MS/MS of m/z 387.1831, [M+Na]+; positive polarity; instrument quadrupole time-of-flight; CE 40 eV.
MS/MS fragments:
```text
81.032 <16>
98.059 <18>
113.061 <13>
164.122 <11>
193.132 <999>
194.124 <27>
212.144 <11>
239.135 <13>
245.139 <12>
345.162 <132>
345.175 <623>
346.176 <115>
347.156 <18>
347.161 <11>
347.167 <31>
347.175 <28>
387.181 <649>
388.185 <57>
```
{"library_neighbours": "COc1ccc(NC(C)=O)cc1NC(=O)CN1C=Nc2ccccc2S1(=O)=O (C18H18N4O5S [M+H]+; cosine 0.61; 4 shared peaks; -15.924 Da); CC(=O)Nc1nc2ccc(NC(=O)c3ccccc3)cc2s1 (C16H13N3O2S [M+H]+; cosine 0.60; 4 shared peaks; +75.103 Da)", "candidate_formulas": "C18H28N4O2S (+1.6 ppm), C20H29ClN2O2 (+5.8 ppm), C11H25FN10OS (+5.8 ppm), C15H30Cl2N6 (+8.2 ppm), C14H24N10S (+9.0 ppm); 48 CHNOPSFCl formulas within 10 ppm", "formula": "C18H28N4O2S", "smiles": "O=C1CCC(NCc2csc(N(C(C)=O)C3CC3)n2)C(C(C)(C)C)N1", "name": "N-[4-({[(2S,3R)-2-tert-butyl-6-oxopiperidin-3-yl]amino}methyl)-1,3-thiazol-2-yl]-N-cyclopropylacetamide"}
